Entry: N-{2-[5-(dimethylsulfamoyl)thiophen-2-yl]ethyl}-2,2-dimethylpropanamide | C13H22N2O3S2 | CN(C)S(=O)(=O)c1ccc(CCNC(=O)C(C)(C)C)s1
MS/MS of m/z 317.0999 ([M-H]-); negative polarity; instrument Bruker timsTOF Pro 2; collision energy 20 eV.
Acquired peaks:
94.9950:12 108.0125:33 140.0507:5 204.0153:100 317.0997:15
Collision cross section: 171.0
